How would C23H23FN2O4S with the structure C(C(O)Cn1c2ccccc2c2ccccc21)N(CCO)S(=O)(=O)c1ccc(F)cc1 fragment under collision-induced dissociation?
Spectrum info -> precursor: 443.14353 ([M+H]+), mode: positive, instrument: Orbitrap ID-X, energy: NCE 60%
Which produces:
<MZ>56.04937 86.05984 123.03508 158.99098 167.07295 180.08075 181.08842 206.09641</MZ>
<ab>26 12 7 8 23 100 21 16</ab>
